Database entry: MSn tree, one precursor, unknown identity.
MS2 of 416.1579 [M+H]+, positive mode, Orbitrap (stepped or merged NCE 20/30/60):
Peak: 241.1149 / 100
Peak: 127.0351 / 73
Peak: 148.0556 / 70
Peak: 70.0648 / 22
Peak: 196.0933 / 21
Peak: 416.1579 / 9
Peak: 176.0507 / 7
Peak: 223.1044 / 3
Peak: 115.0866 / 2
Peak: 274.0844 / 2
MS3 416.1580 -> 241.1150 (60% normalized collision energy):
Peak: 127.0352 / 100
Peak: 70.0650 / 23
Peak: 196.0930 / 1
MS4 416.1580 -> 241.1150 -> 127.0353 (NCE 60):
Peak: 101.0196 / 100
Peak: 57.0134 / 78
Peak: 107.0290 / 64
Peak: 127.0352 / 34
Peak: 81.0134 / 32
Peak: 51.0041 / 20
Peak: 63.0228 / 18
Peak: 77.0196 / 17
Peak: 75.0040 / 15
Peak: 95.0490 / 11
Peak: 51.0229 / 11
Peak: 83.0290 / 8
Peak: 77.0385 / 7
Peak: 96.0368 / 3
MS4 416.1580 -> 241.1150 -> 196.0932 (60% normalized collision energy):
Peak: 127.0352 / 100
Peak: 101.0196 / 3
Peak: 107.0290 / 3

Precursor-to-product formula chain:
C22H21F3N3O2+ -(C10H6FNO)-> C12H15F2N2O+ -(C5H10N2O)-> C7H5F2+
C22H21F3N3O2+ -(C10H6FNO)-> C12H15F2N2O+ -(CH3NO)-> C11H12F2N+
1. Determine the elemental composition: C22H20F3N3O2
2. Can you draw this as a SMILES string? O=C(Cc1c[nH]c2ccc(F)cc12)NC1CCCN(Cc2ccc(F)cc2F)C1=O
